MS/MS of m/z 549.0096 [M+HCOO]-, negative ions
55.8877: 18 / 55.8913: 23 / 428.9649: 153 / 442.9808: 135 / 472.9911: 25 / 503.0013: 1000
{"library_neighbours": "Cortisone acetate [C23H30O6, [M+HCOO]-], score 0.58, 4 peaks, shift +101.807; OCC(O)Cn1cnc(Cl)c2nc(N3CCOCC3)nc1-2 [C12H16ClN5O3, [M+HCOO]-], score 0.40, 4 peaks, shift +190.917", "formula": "C17H15F2IN4O4", "fragments": "503.0013 C17H14F2IN4O4-", "class": "Pyrido2,3-dpyrimidines", "smiles": "Cn1c(=O)c(F)c(Nc2ccc(I)cc2F)c2c(=O)n(CC(O)CO)cnc21", "instrument": "Orbitrap ID-X", "collision_energy": "NCE 15%"}
